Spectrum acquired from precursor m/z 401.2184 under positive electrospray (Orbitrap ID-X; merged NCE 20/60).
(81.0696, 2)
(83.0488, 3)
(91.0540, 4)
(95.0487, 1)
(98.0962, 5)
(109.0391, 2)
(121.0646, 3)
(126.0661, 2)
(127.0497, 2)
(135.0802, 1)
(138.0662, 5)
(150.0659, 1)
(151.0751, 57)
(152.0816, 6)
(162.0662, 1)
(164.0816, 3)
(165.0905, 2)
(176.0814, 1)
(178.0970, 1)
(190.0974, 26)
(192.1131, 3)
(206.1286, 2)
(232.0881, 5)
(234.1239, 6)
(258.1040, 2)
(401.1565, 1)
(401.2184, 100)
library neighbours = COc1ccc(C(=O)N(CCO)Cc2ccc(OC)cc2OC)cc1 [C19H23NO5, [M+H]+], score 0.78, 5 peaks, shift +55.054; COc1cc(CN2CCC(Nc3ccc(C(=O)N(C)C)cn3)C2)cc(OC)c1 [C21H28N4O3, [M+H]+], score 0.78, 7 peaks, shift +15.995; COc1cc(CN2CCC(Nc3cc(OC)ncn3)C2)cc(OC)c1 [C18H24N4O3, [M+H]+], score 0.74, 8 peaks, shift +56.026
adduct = [M+H]+
formula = C21H28N4O4
fragments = 234.1239 C12H16N3O2+, 190.0974 C10H12N3O+, 151.0751 C9H11O2+
diagnostic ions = 91.0540 = benzyl/tropylium
smiles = COc1cc(CNC(=O)CC2CCN(c3ccnc(OC)n3)CC2)cc(OC)c1
name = N-[(3,5-DIMETHOXYPHENYL)METHYL]-2-[1-(2-METHOXYPYRIMIDIN-4-YL)PIPERIDIN-4-YL]ACETAMIDE
